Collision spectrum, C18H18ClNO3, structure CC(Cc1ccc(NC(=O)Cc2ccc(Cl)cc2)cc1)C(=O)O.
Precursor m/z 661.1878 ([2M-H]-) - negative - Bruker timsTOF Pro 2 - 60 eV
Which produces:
- Small (up to 5%): 160.0767 [C10H10NO-]
- Medium (5 to 30%): 125.0159 [C7H6Cl-]
- Large (over 30%): 178.0875 [C10H12NO2-] 204.0663 [C11H10NO3-] 150.9961 [C8H4ClO-] 330.0899 [C18H17ClNO3-]
